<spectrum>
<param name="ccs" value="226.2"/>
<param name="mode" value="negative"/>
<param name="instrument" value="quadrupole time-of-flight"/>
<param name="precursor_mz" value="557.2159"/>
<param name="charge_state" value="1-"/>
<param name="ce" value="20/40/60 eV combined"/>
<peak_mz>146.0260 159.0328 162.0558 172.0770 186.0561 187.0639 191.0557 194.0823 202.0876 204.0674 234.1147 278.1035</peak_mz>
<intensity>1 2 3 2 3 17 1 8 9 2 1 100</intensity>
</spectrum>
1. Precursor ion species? [2M-H]-
2. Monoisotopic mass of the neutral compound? 279.1107
3. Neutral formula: C14H17NO5
4. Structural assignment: C1CC1N(CC(=O)O)C(=O)c1ccc(OC)cc1OC
